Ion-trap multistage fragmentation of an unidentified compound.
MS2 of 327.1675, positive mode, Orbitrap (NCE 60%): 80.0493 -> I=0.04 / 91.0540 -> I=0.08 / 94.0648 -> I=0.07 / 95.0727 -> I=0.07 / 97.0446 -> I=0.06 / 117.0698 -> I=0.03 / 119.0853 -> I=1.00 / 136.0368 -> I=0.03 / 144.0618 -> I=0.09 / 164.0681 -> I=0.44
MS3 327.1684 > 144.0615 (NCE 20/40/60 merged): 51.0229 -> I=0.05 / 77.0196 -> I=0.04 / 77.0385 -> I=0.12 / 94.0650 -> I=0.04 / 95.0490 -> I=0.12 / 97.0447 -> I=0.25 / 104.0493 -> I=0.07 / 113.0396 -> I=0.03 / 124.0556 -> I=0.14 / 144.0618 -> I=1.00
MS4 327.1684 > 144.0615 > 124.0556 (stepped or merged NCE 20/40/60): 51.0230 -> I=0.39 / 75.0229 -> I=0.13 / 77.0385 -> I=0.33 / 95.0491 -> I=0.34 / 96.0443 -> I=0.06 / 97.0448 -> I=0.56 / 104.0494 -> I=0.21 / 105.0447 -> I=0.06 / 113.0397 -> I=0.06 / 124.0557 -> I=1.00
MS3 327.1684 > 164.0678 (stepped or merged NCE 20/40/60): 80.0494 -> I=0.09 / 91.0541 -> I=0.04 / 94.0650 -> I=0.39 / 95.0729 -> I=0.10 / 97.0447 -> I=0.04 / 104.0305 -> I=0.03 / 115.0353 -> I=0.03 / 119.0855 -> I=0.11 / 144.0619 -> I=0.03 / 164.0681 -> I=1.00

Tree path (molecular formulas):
C17H22F3N2O+ -(C10H14FNO)-> C7H8F2N+ -(FH)-> C7H7FN+
C17H22F3N2O+ -(C10H13NO)-> C7H9F3N+
1. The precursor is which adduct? [M+H]+
2. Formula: C17H21F3N2O
3. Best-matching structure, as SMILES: CCc1cccc(CC(=O)NCC23CNCC2(C(F)(F)F)C3)c1
